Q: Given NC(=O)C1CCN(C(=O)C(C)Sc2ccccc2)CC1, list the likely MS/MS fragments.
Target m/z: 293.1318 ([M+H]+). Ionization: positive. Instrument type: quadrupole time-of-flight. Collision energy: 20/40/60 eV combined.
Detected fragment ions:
strong (>30%): 109.011 [C6H5S+] 112.076 [C6H10NO+] 129.103 [C6H13N2O+] 137.042 [C8H9S+] 293.132 [C15H21N2O2S+]
medium (5-30%): 77.039 [C6H5+] 82.065 [C5H8N+] 84.081 [C5H10N+] 94.066 [C6H8N+] 103.055 104.062 135.027 [C8H7S+] 139.040
weak (<5%): 91.054 127.087 [C6H11N2O+]
CCS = 163.7
